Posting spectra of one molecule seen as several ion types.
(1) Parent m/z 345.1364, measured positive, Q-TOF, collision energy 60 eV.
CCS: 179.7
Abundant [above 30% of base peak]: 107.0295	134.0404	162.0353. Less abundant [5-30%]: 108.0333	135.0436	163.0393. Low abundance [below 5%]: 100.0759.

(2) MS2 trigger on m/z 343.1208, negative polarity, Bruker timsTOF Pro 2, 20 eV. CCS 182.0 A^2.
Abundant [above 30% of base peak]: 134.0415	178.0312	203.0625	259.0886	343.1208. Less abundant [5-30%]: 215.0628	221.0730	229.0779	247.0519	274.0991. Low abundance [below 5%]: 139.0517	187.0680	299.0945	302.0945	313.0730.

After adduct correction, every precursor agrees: 344.1291 from 345.1364 as [M+H]+; 344.1281 from 343.1208 as [M-H]-.
What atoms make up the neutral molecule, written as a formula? C17H17FN4O3. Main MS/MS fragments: from the [M-H]- precursor, 259.0886 C14H12FN2O2-, 221.0730 C11H10FN2O2-, 215.0628 C12H8FN2O-, 203.0625 C11H8FN2O-, 134.0415 C8H5FN-. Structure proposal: Cc1noc(C2C(C)OCCN2C(=O)c2cc3c(F)cccc3[nH]2)n1.
